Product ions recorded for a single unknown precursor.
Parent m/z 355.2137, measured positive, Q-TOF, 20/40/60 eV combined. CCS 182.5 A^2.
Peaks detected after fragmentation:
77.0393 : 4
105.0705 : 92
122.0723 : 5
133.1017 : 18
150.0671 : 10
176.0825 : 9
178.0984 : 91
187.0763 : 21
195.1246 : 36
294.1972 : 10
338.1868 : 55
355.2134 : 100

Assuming [M+H]+, what neutral mass results? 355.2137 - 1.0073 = 354.2064 Da.
Of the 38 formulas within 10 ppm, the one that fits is C20H26N4O2 (+2.4 ppm, RDBE 10).
Annotated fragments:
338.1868 C20H24N3O2+, loss of ammonia (H3N)
294.1972 C19H24N3+, loss of CH3NO2
195.1246 C9H15N4O+, loss of C11H12O
178.0984 C9H12N3O+, loss of C11H15NO
176.0825 C9H10N3O+, loss of C11H17NO
150.0671 C7H8N3O+, loss of C13H19NO
133.1017 C10H13+, loss of C10H14N4O2
122.0723 C6H8N3+, loss of C14H19NO2
105.0705 C8H9+, loss of C12H18N4O2
Fragment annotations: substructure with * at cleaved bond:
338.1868 *C(=O)c1c[nH]c(C2CCN(C(=O)C(C)Cc3ccccc3C)CC2)n1
195.1246 *N1CCC(c2nc(C(N)=O)c[nH]2)CC1
133.1017 *C(C)Cc1ccccc1C
105.0705 *Cc1ccccc1C
These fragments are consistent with 2-{1-[2-methyl-3-(2-methylphenyl)propanoyl]piperidin-4-yl}-1H-imidazole-4-carboxamide, C20H26N4O2 (Cc1ccccc1CC(C)C(=O)N1CCC(c2nc(C(N)=O)c[nH]2)CC1).
